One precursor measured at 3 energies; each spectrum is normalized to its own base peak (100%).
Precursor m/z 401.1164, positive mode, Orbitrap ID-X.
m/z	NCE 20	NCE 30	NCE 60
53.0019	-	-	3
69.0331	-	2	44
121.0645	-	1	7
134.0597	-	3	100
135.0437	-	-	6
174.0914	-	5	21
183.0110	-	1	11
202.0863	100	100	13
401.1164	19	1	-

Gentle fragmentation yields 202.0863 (C12H12NO2+) as the main ion, while stronger fragmentation makes 134.0597 (C8H8NO+) the main ion.
Which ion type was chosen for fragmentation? [M+H]+. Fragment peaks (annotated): 202.0863 C12H12NO2+, 183.0110 C8H7O3S+, 174.0914 C11H12NO+, 134.0597 C8H8NO+. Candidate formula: C20H20N2O5S. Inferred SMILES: COc1ccc(-c2nc(CCNC(=O)c3cccc(S(C)(=O)=O)c3)co2)cc1.
